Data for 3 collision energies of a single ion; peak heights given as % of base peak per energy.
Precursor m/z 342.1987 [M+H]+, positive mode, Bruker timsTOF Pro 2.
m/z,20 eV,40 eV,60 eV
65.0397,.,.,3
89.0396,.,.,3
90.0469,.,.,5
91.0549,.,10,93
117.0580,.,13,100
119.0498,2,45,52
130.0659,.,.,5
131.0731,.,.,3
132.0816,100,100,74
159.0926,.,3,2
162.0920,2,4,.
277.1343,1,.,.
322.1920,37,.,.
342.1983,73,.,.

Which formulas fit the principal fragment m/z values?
322.1920 C20H24N3O+; 119.0498 C8H7O+
Which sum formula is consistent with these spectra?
C20H24FN3O
Tentative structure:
CN(C)C(=O)c1cccc(CN2CCC(F)(c3ccccn3)CC2)c1
